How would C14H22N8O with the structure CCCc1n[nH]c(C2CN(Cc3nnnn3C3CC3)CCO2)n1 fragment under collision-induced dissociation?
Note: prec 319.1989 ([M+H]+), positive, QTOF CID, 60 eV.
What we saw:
S (>30%): 138.1030 [C7H12N3+]; 109.0639 | M (5-30%): 112.0873 [C5H10N3+]; 98.0607 [C5H8NO+]; 96.0561 [C4H6N3+] | W (<5%): 181.1459 [C9H17N4+]; 179.1296 [C9H15N4+]; 162.1030 [C9H12N3+]; 152.1186 [C8H14N3+]; 137.0863; 136.0876 [C7H10N3+]; 133.0644; 126.1033 [C6H12N3+]; 125.0945; 124.0871 [C6H10N3+]; 84.0450 [C4H6NO+]
CCS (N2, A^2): 174.9
